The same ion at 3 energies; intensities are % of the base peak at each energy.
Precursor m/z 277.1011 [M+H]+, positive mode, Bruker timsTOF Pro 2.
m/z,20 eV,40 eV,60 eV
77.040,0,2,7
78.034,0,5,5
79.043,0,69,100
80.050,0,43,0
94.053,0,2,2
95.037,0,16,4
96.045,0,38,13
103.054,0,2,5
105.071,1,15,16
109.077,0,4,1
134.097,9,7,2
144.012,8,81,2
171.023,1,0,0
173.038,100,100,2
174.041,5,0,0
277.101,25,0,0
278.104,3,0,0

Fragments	144.012 C5H6NO2S+, 105.071 C8H9+, 80.050 C5H6N+, 79.043 C5H5N+
Formula	C14H16N2O2S
Smiles	CC(c1ccccc1)N(C)S(=O)(=O)c1cccnc1
